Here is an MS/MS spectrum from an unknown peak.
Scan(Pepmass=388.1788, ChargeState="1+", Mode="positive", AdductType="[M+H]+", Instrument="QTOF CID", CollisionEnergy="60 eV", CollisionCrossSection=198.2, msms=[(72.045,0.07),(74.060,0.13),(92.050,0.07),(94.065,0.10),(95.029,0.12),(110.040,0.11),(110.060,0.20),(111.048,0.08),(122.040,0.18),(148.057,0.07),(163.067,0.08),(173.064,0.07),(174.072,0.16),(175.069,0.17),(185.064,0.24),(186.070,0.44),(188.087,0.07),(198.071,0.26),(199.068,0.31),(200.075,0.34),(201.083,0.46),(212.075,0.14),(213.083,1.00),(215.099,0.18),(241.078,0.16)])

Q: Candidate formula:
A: C19H22FN5O3
Q: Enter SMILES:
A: CN1C(=O)CC(CNC(=O)N2CCCO2)C1c1cnn(-c2ccc(F)cc2)c1
